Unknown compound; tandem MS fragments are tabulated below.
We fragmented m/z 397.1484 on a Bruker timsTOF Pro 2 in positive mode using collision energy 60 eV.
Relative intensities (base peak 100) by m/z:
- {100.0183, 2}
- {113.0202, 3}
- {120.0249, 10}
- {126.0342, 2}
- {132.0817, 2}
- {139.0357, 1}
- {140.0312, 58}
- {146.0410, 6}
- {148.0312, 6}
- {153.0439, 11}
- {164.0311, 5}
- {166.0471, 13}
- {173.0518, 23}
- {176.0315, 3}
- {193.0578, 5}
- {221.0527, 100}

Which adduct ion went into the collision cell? [M+H]+. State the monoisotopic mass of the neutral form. 396.1398. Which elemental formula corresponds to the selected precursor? C21H19F2N4O2+. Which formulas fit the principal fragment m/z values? 221.0527 C11H7F2N2O+; 193.0578 C10H7F2N2+; 153.0439 C10H5N2+. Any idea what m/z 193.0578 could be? C10H7F2N2+. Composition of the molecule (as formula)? C21H18F2N4O2. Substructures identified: amide; lactam; benzene ring; pyrazole; aryl fluoride. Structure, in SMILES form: Cc1cn(-c2c(F)cccc2F)nc1C(=O)Nc1ccc2c(c1)C(=O)N(C)CC2.
